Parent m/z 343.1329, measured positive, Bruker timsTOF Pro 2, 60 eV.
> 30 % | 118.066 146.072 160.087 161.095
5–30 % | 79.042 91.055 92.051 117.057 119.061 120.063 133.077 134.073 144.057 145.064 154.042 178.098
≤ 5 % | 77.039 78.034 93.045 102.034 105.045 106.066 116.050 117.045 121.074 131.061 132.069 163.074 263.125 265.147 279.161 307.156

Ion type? [M+H]+
Which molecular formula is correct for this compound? C18H19ClN4O
Candidate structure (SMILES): Cc1cc(C)c(NC(=O)c2cc(C)nc3c2c(C)nn3C)c(Cl)c1
Compound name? N-(2-chloro-4,6-dimethylphenyl)-1,3,6-trimethyl-1H-pyrazolo[3,4-b]pyridine-4-carboxamide
